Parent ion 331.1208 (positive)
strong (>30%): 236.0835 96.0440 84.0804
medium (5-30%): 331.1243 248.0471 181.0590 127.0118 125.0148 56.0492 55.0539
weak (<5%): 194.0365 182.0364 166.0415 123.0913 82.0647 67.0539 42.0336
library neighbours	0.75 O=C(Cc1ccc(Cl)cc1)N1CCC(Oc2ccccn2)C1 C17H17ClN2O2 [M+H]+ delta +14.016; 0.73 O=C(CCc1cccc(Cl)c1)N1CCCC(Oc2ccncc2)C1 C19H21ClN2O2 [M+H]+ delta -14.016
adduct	[M+H]+
formula	C18H19ClN2O2
precursor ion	C18H20ClN2O2+
smiles	O=C(Cc1ccc(Cl)cc1)N1CCC(Oc2ccncc2)CC1
instrument	Orbitrap ID-X
collision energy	stepped or merged NCE 20/30/60
